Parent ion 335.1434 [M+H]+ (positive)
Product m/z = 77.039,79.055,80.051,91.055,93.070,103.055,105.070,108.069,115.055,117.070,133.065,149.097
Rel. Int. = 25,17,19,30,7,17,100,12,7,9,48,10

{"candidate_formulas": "C16H27ClO3S (-2.5 ppm), C17H22N2O3S (+3.0 ppm), C12H26ClF2N2O2P (-8.2 ppm), C16H21F3O4 (-9.2 ppm); 62 CHNOPSFCl formulas within 10 ppm", "formula": "C17H22N2O3S", "diagnostic_ions": "91.055 = benzyl/tropylium, 77.039 = phenyl", "groups": "methoxy, sulfonamide, benzene ring, pyridine", "smiles": "COc1cc(C)c(C(C)C)cc1S(=O)(=O)Nc1cc(C)ccn1", "name": "2-methoxy-4-methyl-N-(4-methylpyridin-2-yl)-5-(propan-2-yl)benzene-1-sulfonamide", "instrument": "Bruker timsTOF Pro 2", "collision_energy": "60 eV", "ccs": "182.4"}
